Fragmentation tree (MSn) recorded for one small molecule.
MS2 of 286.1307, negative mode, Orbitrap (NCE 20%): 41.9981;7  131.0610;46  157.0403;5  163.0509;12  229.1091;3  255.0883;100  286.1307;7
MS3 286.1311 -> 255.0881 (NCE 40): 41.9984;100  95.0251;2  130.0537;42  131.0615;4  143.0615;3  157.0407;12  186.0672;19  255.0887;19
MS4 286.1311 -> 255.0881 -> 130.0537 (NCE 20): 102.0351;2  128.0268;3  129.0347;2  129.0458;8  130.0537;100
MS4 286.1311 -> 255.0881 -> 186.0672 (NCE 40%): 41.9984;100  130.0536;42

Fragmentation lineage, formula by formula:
C14H16N5O2- -(CH5N)-> C13H11N4O2- -(C5H5N2O2)-> C8H6N2-
C14H16N5O2- -(CH5N)-> C13H11N4O2- -(C3H3NO)-> C10H8N3O-
{"adduct": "[M-H]-", "formula": "C14H17N5O2", "smiles": "CNC(=O)NC1CN(C(=O)Cc2ccc3cn[nH]c3c2)C1"}
